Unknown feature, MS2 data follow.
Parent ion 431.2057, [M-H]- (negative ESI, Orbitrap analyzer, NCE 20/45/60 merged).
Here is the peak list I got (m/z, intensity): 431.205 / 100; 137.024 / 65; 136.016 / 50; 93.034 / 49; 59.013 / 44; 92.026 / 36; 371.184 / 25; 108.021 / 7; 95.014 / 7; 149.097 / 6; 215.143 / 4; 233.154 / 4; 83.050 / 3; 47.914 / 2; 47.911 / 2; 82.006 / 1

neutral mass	432.2148
precursor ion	C24H31O7-
diagnostic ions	59.013 = acetate or sugar cross-ring ion
formula	C24H32O7
rdbe	9
smiles	CC(=O)OC1CC(O)(C(C)C)C2C(OC(=O)c3ccc(O)cc3)CC3(C)OC3CC12C
